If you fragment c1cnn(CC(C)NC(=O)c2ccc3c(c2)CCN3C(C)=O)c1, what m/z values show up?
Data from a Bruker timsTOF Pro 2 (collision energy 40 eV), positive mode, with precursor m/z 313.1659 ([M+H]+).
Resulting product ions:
146.0608; 999 "C9H8NO+" | 188.0713; 300 "C11H10NO2+" | 245.1291; 79 "C14H17N2O2+" | 118.0658; 72 "C8H8N+" | 203.1182; 33 "C12H15N2O+"
